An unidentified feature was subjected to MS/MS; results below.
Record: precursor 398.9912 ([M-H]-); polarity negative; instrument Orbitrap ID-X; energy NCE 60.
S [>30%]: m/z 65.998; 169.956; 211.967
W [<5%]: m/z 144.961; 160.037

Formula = C17H9Cl2F3N2O2
Name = TPC2-A1-N
Smiles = FC(F)(F)c1ccc(NC(=O)C(C#N)=C(O)c2cc(Cl)cc(Cl)c2)cc1
